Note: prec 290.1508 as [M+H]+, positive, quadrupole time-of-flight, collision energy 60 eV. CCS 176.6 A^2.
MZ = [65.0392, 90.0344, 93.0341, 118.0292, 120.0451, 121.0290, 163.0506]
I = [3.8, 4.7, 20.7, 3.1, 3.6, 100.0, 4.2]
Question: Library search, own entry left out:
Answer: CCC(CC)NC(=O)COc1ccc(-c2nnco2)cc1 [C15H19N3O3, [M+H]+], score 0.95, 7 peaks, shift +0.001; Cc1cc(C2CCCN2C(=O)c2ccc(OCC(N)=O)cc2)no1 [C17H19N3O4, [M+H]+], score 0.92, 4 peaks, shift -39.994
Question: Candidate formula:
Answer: C15H19N3O3
Question: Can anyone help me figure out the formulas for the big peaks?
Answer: 163.0506 C8H7N2O2+, 120.0451 C7H6NO+, 118.0292 C7H4NO+, 93.0341 C6H5O+, 65.0392 C5H5+
Question: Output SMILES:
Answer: CC(C)C(C)NC(=O)COc1ccc(-c2nnco2)cc1
